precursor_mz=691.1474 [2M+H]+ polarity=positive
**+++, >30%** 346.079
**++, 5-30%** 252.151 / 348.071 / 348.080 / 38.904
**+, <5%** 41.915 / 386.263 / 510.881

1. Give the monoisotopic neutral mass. 345.0703
2. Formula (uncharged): C17H16ClN3OS
3. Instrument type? Bruker timsTOF Pro 2
4. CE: 20 eV
5. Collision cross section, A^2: 226.8
